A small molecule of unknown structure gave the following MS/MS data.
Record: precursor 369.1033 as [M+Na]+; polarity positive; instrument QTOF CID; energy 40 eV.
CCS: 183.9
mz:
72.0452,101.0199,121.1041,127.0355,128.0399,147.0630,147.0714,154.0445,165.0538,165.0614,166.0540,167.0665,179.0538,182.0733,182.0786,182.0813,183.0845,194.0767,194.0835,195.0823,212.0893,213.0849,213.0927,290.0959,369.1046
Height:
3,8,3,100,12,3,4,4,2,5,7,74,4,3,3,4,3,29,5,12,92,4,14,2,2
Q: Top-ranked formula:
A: C18H16F2N2O3
Q: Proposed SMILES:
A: c1cc(F)c(C2CC(O)CN2Cc2cc(-c3ccco3)on2)cc1F
Q: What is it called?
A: 5-(2,5-difluorophenyl)-1-{[5-(furan-2-yl)-1,2-oxazol-3-yl]methyl}pyrrolidin-3-ol
